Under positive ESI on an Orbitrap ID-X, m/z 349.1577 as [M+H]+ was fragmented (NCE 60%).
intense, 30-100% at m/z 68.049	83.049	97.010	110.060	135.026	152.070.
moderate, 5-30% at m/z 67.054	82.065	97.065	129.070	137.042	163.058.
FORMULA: C18H24N2O3S
GROUPS: amide, thiophene
SMILES: Cc1noc(C)c1CCC(=O)NCC1(c2ccsc2)CCOCC1
